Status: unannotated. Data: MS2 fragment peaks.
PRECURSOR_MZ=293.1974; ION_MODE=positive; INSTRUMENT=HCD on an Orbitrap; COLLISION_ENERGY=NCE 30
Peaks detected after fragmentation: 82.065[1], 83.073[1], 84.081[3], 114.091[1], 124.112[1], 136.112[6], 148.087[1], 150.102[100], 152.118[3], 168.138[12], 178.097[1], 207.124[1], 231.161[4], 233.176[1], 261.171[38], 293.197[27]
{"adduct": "[M+H]+", "formula": "C15H24N4O2", "groups": "lactam, methoxy, tertiary amine, piperidine, pyrazole", "smiles": "COC1CCCN(C2CCCN(c3cnn(C)c3)C2=O)C1"}
